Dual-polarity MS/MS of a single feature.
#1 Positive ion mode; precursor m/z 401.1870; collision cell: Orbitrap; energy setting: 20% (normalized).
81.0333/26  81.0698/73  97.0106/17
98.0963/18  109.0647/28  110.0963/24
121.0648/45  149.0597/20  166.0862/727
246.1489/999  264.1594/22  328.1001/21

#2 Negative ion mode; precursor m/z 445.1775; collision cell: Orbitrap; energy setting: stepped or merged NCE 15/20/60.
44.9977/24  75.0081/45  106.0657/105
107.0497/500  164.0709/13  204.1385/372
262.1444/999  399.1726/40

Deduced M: 400.1797 from 401.1870 as [M+H]+; 400.1793 from 445.1775 as [M+HCOO]-.
{"formula": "C22H25FN2O4", "fragments": "from the [M+H]+ precursor, 246.1489 C15H20NO2+; 166.0862 C9H12NO2+; 121.0648 C8H9O+; 81.0698 C6H9+", "smiles": "O=C(COc1cccc(C)c1)NC1CCCC(OC(=O)Nc2ccc(F)cc2)C1"}
